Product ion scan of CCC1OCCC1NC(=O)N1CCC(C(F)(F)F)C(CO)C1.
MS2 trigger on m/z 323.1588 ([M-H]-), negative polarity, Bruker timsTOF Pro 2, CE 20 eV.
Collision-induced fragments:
SHORT (below 5%): 124.0564,162.0733 [C7H10F2NO-]. MEDIUM (5-30%): 112.0566,122.0609 [C7H8NO-],142.0671 [C7H9FNO-],182.0796 [C7H11F3NO-],273.1418 [C13H19F2N2O2-],283.1469 [C14H20FN2O3-],285.1421 [C14H19F2N2O2-],323.1592 [C14H22F3N2O3-]. TALL (above 30% of base peak): 303.1530 [C14H21F2N2O3-].
